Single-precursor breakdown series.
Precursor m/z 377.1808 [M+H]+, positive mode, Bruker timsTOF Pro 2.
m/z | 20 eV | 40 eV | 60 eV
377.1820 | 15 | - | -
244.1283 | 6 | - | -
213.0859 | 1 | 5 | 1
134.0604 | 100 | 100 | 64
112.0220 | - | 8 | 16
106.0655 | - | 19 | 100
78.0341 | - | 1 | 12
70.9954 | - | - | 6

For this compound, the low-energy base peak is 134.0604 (C8H8NO+) and the high-energy base peak is 106.0655 (C7H8N+).
Q: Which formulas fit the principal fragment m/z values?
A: 134.0604 C8H8NO+; 112.0220 C5H6NS+; 106.0655 C7H8N+; 78.0341 C5H4N+
Q: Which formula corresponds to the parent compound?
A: C19H25FN4OS
Q: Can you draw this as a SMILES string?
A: Cc1nc(CN2CC(F)CC2CN(C)C(=O)CCc2ccccn2)cs1
